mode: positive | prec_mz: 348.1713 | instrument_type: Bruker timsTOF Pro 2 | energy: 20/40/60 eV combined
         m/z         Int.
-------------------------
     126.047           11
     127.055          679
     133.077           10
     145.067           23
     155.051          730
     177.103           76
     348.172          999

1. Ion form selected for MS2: [M+H]+
2. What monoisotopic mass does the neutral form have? 347.1634
3. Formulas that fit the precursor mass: C13H23ClFN7O (+1.0 ppm), C21H21N3O2 (+1.9 ppm), C13H22F5N3O2 (+2.3 ppm), C10H27ClFN7OS (-8.7 ppm), C19H20F3N3 (+8.9 ppm); 52 CHNOPSFCl formulas within 10 ppm
4. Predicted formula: C21H21N3O2
5. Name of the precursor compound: N-{[6-(morpholin-4-yl)pyridin-2-yl]methyl}naphthalene-2-carboxamide
6. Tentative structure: O=C(NCc1cccc(N2CCOCC2)n1)c1ccc2ccccc2c1
